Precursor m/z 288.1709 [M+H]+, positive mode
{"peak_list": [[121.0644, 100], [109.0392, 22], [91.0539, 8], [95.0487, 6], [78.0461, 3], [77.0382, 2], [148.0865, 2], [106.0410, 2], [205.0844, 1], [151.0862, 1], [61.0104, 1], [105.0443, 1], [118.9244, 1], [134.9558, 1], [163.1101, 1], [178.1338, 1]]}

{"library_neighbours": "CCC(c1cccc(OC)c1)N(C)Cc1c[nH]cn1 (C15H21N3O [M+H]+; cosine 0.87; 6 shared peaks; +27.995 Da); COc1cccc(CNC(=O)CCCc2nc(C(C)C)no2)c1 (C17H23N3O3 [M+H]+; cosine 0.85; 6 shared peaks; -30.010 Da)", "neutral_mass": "287.1634", "candidate_formulas": "C7H23FN7O2P (+0.5 ppm), C16H21N3O2 (+0.9 ppm), C13H25ClF3N (+3.0 ppm), C13H22FN3O3 (-3.1 ppm), C14H26NO3P (-4.9 ppm); 9 CHNOPSFCl formulas within 5 ppm", "formula": "C16H21N3O2", "fragments": "121.0644 C8H9O+; 109.0392 C5H5N2O+; 91.0539 C7H7+", "diagnostic_ions": "121.0644 = methoxybenzyl, 91.0539 = benzyl/tropylium, 77.0382 = phenyl", "smiles": "COc1ccc(CNC(=O)c2cnn(C(C)C)c2C)cc1", "instrument": "Orbitrap ID-X", "collision_energy": "NCE 60"}
